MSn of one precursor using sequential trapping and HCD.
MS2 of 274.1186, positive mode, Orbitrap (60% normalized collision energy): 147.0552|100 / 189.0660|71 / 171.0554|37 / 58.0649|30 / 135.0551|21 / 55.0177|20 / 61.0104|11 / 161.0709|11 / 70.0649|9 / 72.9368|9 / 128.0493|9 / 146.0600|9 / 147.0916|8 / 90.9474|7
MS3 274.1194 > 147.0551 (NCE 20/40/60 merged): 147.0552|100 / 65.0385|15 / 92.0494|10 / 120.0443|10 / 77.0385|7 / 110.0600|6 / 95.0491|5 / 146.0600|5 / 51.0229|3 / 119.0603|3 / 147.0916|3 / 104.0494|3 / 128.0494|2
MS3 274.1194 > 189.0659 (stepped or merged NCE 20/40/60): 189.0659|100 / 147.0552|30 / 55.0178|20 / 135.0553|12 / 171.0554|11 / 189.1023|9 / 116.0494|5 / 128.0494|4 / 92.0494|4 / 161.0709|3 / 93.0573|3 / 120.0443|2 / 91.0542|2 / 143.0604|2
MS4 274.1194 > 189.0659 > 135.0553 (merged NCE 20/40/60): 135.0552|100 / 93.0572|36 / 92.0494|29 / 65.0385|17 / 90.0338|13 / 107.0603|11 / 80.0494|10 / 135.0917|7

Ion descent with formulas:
C14H16N3O3+ -(C6H9NO2)-> C8H7N2O+
C14H16N3O3+ -(C4H7NO)-> C10H9N2O2+ -(C3H2O)-> C7H7N2O+
- How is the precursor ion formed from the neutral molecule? [M+H]+
- Provide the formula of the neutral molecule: C14H15N3O3
- Tentative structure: CC1C(=O)N(c2ccc3c(c2)NC(=O)CC3)C(=O)N1C
